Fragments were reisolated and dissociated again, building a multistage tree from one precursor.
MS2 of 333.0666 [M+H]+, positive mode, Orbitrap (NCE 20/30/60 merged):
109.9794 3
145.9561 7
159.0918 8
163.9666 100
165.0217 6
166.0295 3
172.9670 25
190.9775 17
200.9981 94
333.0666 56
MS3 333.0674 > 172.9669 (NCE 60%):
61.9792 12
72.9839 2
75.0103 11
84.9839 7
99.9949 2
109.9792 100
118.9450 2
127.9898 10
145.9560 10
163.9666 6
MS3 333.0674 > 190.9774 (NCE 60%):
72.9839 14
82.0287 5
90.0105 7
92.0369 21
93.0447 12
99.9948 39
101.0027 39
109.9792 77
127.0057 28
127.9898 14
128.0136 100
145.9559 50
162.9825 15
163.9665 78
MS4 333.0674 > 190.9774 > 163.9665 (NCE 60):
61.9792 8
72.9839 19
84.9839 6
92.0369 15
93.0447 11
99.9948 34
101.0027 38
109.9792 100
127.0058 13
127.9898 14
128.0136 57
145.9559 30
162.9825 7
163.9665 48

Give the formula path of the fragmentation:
C16H15Cl2N4+ -(C10H12N2)-> C6H3Cl2N2+
Question: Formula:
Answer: C16H14Cl2N4
Question: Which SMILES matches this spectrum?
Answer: Cc1nc2ccccc2n1C1CN(c2ncc(Cl)cc2Cl)C1
